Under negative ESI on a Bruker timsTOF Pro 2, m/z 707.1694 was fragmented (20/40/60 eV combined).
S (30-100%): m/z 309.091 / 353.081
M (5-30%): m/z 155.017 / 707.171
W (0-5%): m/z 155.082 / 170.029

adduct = [2M-H]-
precursor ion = C30H35N4O12S2-
fragments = 155.017 C7H7O2S-
formula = C15H18N2O6S
groups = carboxylic acid; lactam; sulfonamide; benzene ring; piperidine; morpholine
smiles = Cc1cc(S(=O)(=O)N2CCC3OCC(=O)NC3C2)ccc1C(=O)O
